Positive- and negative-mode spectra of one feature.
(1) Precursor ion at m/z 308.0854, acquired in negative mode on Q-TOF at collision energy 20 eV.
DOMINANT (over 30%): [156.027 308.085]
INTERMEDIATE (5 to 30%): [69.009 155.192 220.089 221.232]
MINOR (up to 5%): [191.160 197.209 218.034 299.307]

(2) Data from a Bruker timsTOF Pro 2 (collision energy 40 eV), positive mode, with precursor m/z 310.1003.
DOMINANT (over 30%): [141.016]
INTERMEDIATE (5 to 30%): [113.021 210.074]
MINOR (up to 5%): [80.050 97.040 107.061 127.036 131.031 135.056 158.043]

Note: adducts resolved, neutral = 309.0927 from 308.0854 as [M-H]-, 309.0930 from 310.1003 as [M+H]+.
Formula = C14H13F2N3O3
Fragments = from the [M+H]+ precursor, 210.074 C11H10F2NO+, 141.016 C7H3F2O+, 113.021 C6H3F2+
Smiles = O=C(NC1COCC1Oc1cn[nH]c1)c1ccc(F)c(F)c1
